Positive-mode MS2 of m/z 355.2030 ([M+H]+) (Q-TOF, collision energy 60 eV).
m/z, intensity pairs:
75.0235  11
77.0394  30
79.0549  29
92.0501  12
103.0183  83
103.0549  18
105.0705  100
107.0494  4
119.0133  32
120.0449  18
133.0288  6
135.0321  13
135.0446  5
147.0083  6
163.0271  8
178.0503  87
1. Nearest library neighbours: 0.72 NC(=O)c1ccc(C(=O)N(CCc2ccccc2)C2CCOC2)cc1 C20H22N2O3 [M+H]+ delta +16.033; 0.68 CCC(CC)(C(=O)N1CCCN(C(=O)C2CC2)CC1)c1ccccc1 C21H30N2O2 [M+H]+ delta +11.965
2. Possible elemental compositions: C13H28ClFN6O2 (+3.1 ppm), C12H28FN6O3P (+3.6 ppm), C21H26N2O3 (+3.9 ppm), C19H28F2N2S (+4.5 ppm); 42 CHNOPSFCl formulas within 10 ppm
3. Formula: C21H26N2O3
4. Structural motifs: amide; methoxy; benzene ring
5. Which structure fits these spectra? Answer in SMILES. CCCCN(C(=O)c1cc(C(N)=O)ccc1OC)C(C)c1ccccc1
